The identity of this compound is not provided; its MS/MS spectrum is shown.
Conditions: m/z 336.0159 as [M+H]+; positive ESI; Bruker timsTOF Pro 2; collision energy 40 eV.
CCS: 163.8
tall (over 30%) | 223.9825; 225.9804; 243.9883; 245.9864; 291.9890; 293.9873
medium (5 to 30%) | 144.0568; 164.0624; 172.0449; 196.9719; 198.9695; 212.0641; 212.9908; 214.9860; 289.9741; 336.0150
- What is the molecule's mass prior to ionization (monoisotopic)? 335.0081
- Proposed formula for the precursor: C11H13BrF2N3O2+
- Identify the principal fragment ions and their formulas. 291.9890 C9H9BrF2N3O+; 289.9741 C9H7BrF2N3O+; 243.9883 C8H8BrFN3+; 212.0641 C9H8F2N3O+; 172.0449 C7H6F2N2O+
- Ion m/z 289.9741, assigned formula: C9H7BrF2N3O+
- What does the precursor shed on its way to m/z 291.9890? C2H4O
- Molecular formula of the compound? C11H12BrF2N3O2
- Ring/double-bond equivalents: 6
- Groups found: amide, aniline nitrogen, pyridine, morpholine, aryl bromide
- Please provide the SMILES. O=C(Nc1cnc(N2CCOCC2)c(Br)c1)C(F)F
